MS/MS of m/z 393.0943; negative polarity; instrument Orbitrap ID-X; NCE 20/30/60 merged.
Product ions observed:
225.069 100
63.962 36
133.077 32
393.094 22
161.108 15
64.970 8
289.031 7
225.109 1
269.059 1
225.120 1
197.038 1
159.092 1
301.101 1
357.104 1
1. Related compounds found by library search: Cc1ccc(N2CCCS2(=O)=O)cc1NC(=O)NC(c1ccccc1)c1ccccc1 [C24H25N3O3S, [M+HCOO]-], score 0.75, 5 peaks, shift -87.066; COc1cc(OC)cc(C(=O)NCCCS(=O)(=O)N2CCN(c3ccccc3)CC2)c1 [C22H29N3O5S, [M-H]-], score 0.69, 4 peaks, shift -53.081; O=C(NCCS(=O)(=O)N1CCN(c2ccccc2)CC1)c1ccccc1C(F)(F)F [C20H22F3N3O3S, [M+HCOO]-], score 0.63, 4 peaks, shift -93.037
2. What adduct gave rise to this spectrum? [M-H]-
3. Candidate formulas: C13H14F4N6O4 (+0.8 ppm), C18H22N2O4S2 (-1.3 ppm), C10H24ClFN6O3S2 (-2.1 ppm), C20H17F3O5 (-3.1 ppm), C13H18Cl2F2N8 (+4.1 ppm); 92 CHNOPSFCl formulas within 5 ppm
4. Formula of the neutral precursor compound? C18H22N2O4S2
5. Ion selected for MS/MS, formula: C18H21N2O4S2-
6. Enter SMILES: Cc1ccc(N2CCCS2(=O)=O)cc1NS(=O)(=O)CCc1ccccc1
